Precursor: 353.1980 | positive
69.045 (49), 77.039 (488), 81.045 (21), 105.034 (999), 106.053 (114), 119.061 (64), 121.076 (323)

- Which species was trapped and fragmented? [M+H]+
- Monoisotopic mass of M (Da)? 352.1899
- What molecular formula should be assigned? C20H24N4O2
- Formula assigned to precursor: C20H25N4O2+
- Structural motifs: amide, benzene ring, piperidine, pyrrolidine, imidazole
- Deduced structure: O=C(c1ccccc1)N1CCCC(C(=O)N2CCCC2c2ncc[nH]2)C1
- MS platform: Bruker timsTOF Pro 2
- Collision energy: 60 eV
- CCS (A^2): 179.4
